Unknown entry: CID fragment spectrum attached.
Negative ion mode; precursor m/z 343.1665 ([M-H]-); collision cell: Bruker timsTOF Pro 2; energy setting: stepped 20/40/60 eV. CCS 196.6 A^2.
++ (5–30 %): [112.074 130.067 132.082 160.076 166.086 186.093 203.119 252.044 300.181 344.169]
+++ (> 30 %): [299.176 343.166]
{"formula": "C19H24N2O4", "groups": "carboxylic acid; amide; benzene ring", "smiles": "C1CCCC1C(=O)NC(C)C(=O)N1CCc2c(cccc2C(=O)O)C1", "name": "2-[2-(cyclopentylformamido)propanoyl]-1,2,3,4-tetrahydroisoquinoline-5-carboxylic acid"}
